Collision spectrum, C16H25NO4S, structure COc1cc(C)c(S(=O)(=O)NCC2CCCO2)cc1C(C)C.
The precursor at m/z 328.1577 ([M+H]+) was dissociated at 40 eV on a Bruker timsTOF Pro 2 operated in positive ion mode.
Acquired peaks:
big peaks (over 30%): m/z 163.112, 148.089, 133.102, 131.086, 105.070, 91.054, 84.081
mid-size peaks (5 to 30%): m/z 179.108
CCS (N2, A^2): 178.5
